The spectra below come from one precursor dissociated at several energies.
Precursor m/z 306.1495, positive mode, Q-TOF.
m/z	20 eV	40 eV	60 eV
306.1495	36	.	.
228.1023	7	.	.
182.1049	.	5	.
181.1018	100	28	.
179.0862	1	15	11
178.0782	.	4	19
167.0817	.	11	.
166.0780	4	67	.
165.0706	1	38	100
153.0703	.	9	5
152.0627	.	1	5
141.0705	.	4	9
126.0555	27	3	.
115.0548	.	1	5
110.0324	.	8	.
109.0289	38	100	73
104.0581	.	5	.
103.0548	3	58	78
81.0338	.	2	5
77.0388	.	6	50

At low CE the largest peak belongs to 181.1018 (C14H13+); by high CE, 165.0706 (C13H9+) is largest.
Which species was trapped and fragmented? [M+H]+. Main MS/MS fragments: 181.1018 C14H13+; 179.0862 C14H11+; 178.0782 C14H10+; 166.0780 C13H10+; 165.0706 C13H9+; 126.0555 C6H8NO2+; 109.0289 C6H5O2+; 103.0548 C8H7+. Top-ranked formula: C20H19NO2. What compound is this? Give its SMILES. Cc1ccoc1C(=O)NCC(c1ccccc1)c1ccccc1.
